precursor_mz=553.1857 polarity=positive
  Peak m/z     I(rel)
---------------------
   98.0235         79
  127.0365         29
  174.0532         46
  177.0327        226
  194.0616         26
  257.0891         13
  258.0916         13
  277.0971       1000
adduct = [2M+H]+
neutral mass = 276.0886
formula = C12H12F4N2O
precursor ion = C24H25F8N4O2+
fragments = 177.0327 C8H5F4+
smiles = Fc1ccc(C(NC(=O)NCC=C)C(F)(F)F)cc1
instrument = Bruker timsTOF Pro 2
collision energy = stepped 20/40/60 eV
ccs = 220.0
